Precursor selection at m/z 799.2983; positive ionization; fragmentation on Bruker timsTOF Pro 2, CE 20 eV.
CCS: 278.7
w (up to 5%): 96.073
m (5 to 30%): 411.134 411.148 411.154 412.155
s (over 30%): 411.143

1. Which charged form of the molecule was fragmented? [2M+Na]+
2. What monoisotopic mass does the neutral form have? 388.1535
3. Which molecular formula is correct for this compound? C22H20N4O3
